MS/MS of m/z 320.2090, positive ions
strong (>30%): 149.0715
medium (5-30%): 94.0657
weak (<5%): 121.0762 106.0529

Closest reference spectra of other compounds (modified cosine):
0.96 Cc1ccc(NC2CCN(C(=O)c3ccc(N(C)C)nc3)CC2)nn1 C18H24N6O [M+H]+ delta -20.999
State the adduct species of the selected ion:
[M+H]+
Formula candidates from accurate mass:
C16H25N5O2 (+2.8 ppm), C16H33NOS2 (+4.3 ppm), C11H25F4N5O (+6.9 ppm), C15H29NO6 (+7.0 ppm), C21H25N3 (-9.8 ppm); 12 CHNOPSFCl formulas within 10 ppm
Best-fit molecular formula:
C16H25N5O2
functional_groups:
amide, tertiary amine, pyridine, piperidine
Identity:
6-(dimethylamino)-N-{1-[(methylcarbamoyl)methyl]piperidin-4-yl}pyridine-3-carboxamide
Annotated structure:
CNC(=O)CN1CCC(NC(=O)c2ccc(N(C)C)nc2)CC1
MS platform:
Bruker timsTOF Pro 2
Collision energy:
40 eV
Collision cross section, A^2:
184.2
